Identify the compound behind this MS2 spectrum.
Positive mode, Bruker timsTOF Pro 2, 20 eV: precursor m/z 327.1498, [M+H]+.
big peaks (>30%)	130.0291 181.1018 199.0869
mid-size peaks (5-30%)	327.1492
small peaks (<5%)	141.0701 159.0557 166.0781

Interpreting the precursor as [M+H]+ gives M = 327.1498 - 1.0073, i.e. 326.1425 Da.
Got 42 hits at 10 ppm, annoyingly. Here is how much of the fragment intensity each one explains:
C14H20ClFN6 +1.0 ppm, 75%
C19H19FN2O2 -1.6 ppm, 100%
C22H18N2O +1.9 ppm, 100%
C12H16F2N8O +3.1 ppm, 100%
C19H22N2OS -8.5 ppm, 100%
Fragment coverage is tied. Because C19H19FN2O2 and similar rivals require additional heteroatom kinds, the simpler C22H18N2O is chosen (+1.9 ppm; RDBE 15).
Going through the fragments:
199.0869 C12H11N2O+, loss of C10H8
181.1018 C14H13+, loss of C8H6N2O
159.0557 C9H7N2O+, loss of C13H12
130.0291 C8H4NO+, loss of C14H15N
Interpreted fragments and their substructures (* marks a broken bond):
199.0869 *C1CCCN1C(=O)c1cccc(C#N)c1
181.1018 *CCCC(*)c1cccc2ccccc12
159.0557 *CN(*)C(=O)c1cccc(C#N)c1
130.0291 *C(=O)c1cccc(C#N)c1
Annotation: c1ccc(C(=O)N2CCCC2c2cccc3ccccc23)cc1C#N, C22H18N2O
Closely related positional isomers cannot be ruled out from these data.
